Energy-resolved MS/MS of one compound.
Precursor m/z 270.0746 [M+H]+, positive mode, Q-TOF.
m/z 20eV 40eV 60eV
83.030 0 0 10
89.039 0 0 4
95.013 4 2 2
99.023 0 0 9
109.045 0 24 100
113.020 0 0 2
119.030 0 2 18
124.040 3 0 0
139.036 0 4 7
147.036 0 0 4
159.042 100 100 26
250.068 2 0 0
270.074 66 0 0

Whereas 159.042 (C8H6F3+) is the most intense fragment under gentle conditions, 109.045 (C7H6F+) prevails under harsh ones.
Q: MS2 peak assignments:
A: 159.042 C8H6F3+, 119.030 C8H4F+, 109.045 C7H6F+
Q: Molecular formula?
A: C13H10F3NO2
Q: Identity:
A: N-{[4-(trifluoromethyl)phenyl]methyl}furan-2-carboxamide
Q: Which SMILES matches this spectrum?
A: O=C(NCc1ccc(C(F)(F)F)cc1)c1ccco1
